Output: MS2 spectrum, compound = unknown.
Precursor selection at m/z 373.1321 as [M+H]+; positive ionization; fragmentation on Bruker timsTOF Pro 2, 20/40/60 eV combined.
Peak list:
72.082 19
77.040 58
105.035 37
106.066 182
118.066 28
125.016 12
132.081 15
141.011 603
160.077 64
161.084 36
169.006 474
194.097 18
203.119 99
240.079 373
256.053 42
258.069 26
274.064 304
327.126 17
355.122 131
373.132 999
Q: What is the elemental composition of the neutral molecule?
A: C20H21ClN2O3
Q: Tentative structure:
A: CCN(Cc1ccc(C(=O)O)c(Cl)c1)C1CCN(c2ccccc2)C1=O
Q: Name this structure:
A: 2-chloro-4-{[ethyl(2-oxo-1-phenylpyrrolidin-3-yl)amino]methyl}benzoic acid
